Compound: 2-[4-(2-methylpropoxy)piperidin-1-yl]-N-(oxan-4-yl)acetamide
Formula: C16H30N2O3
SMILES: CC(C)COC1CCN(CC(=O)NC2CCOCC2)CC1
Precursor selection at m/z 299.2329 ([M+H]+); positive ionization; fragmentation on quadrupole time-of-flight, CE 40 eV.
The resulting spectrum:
mz,intensity
70.0662,96
83.0499,26
84.0817,65
87.0564,21
96.0816,999
98.0973,556
114.0920,987
124.0765,84
170.1548,222
171.1133,71
225.1605,96
Collision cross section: 185.1
